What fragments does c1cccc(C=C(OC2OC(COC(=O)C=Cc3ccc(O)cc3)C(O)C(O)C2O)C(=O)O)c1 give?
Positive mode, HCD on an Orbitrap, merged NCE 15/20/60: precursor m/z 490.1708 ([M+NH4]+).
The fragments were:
# mass	RelativeIntensity	Annotation
309.0976	0.23	C15H17O7+
291.0869	0.08	C15H15O6+
165.0550	0.13	C9H9O3+
147.0441	1.00	C9H7O2+
119.0489	0.29	C8H7O+
91.0540	0.07	C7H7+
81.0332	0.04	C5H5O+
